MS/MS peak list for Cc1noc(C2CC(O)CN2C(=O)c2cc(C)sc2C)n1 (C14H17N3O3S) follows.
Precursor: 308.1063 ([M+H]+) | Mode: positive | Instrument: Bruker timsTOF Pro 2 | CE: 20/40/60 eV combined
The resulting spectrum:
67.0546 <3> / 77.0388 <4> / 78.0460 <3> / 111.0269 <13> / 139.0221 <100> / 141.0190 <6>
Collision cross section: 168.8
